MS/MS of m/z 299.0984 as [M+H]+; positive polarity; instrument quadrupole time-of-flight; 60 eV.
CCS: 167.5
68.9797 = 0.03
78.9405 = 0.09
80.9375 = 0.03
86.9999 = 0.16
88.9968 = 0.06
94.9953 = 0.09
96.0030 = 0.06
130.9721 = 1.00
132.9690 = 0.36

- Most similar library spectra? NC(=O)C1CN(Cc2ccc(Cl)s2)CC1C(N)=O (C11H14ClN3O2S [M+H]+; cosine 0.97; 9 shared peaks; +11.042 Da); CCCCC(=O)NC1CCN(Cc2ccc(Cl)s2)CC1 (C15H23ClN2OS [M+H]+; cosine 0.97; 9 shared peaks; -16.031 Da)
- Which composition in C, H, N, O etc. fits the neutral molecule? C14H19ClN2OS
- Note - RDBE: 6
- Functional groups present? amide; tertiary amine; piperidine; thiophene; aryl chloride
- What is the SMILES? O=C(NC1CCN(Cc2ccc(Cl)s2)CC1)C1CC1
